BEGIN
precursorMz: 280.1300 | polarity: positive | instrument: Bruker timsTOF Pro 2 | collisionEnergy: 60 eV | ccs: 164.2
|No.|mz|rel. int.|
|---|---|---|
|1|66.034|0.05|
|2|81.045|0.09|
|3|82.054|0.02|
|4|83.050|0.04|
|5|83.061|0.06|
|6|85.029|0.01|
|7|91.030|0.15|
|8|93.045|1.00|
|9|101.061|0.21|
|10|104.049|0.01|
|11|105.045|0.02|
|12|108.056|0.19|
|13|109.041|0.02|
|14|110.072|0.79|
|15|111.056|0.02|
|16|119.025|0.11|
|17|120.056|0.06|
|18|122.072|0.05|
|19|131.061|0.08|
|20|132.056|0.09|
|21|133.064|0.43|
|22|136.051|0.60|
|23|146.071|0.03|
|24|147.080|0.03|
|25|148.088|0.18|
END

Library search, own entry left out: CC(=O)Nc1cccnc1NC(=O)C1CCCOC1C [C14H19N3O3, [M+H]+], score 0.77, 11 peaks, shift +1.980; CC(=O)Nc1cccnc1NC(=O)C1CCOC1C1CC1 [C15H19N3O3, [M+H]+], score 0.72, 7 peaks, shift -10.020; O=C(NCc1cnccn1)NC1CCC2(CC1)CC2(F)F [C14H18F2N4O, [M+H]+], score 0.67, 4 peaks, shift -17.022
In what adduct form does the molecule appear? [M+H]+
Possible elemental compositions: C13H17N3O4 (+2.9 ppm), C11H14FN7O (-6.0 ppm), C13H20ClF2NO (+9.2 ppm); 18 CHNOPSFCl formulas within 10 ppm
So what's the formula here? C13H17N3O4
Peak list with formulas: 148.088 C8H10N3+, 136.051 C6H6N3O+, 119.025 C6H3N2O+, 110.072 C5H8N3+, 108.056 C5H6N3+, 101.061 C5H9O2+, 93.045 C5H5N2+, 91.030 C5H3N2+
Molecular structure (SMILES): CC(=O)Nc1ncccc1NC(=O)C1OCCOC1C
Which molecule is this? rac-(2R,3R)-N-(2-acetamidopyridin-3-yl)-3-methyl-1,4-dioxane-2-carboxamide
